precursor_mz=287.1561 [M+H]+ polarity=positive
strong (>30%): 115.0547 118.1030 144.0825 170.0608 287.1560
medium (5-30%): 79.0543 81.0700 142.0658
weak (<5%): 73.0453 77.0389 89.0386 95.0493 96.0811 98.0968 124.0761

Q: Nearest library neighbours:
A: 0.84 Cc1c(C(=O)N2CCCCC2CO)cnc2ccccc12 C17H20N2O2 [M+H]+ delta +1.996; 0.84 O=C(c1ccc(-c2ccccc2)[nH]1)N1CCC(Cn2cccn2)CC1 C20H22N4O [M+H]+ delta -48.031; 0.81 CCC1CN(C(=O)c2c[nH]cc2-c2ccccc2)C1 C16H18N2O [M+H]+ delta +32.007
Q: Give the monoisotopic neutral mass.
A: 286.1481
Q: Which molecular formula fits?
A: C17H19FN2O
Q: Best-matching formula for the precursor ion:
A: C17H20FN2O+
Q: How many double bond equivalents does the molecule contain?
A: 9
Q: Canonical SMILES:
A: C1C(CF)CCCN1C(=O)c1ccc(-c2ccccc2)[nH]1
Q: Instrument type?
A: Bruker timsTOF Pro 2
Q: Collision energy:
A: stepped 20/40/60 eV
Q: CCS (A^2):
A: 166.6
